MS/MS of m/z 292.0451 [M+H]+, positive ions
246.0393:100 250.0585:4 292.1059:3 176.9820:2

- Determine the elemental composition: C11H11F2NO4S
- Structure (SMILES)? O=C(O)C1CCCN1S(=O)(=O)c1c(F)cccc1F
- Instrument: Orbitrap ID-X
- Which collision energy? NCE 15
